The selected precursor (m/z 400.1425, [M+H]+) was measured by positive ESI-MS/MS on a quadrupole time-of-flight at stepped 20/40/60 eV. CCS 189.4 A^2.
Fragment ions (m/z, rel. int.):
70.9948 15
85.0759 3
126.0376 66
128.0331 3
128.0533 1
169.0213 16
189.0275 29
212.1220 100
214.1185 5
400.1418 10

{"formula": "C17H20F3N5OS", "groups": "tertiary amine; urea; pyridine; piperazine; thiazole; trifluoromethyl", "smiles": "CCc1nc(CN2CCN(C(=O)Nc3ccc(C(F)(F)F)nc3)CC2)cs1"}
